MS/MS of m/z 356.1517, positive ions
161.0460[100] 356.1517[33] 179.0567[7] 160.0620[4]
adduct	[M+H]+
formula	C18H18FN5O2
class	Phenylpropanoids and polyketides / Macrolactams
smiles	C1(C)CNC(=O)c2cnn3ccc(nc23)NC(C)c2cc(F)ccc2O1
name	Repotrectinib
instrument	Orbitrap ID-X
collision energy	NCE 15/20/45/60 merged
